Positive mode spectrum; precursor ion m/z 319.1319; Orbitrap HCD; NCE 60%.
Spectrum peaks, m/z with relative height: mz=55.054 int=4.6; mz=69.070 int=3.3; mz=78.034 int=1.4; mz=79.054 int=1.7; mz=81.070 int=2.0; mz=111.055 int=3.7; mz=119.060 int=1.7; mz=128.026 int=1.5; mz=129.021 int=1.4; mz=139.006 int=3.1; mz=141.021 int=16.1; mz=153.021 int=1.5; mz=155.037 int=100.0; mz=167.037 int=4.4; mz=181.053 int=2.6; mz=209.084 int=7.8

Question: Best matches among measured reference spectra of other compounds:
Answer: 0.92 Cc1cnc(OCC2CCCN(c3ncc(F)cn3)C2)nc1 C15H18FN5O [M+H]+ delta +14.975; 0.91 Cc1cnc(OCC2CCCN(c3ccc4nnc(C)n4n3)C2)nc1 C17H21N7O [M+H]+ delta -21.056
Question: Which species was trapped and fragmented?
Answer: [M+H]+
Question: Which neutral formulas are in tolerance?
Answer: C15H19N4O2P (+0.2 ppm), C16H19ClN4O (-0.4 ppm), C11H16F2N6O3 (-1.8 ppm), C12H20FN4O3P (-3.4 ppm); 27 CHNOPSFCl formulas within 5 ppm
Question: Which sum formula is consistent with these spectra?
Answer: C16H19ClN4O
Question: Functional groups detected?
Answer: pyridine, piperidine, pyrimidine, aryl chloride
Question: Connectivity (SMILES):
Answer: Cc1cnc(OCC2CCCN(c3ccncc3Cl)C2)nc1
